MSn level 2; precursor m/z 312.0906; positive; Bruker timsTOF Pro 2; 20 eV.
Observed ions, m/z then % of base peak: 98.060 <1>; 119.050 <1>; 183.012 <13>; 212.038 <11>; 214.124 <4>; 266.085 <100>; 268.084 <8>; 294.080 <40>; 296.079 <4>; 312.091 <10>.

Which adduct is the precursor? [M+H]+. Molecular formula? C14H17NO5S. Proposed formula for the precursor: C14H18NO5S+. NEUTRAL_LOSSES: H2O (water) to 294.080, CH2O2 (formic acid (or H2O + CO)) to 266.085. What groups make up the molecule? carboxylic acid, sulfonamide, benzene ring, piperidine. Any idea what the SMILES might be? O=C(O)C1CCCN(S(=O)(=O)c2cccc3c2OCC3)C1.
